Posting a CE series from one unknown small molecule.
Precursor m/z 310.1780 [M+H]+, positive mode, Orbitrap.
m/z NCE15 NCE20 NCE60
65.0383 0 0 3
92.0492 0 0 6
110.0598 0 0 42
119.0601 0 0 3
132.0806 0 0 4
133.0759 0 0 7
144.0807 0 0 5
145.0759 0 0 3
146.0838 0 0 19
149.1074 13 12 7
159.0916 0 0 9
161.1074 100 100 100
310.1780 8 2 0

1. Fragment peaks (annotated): 161.1074 C10H13N2+, 149.1074 C9H13N2+, 146.0838 C9H10N2+
2. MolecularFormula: C16H19N7
3. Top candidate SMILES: n1(C)cnc2c(NCc3cccnc3N3CCCC3)ncnc21
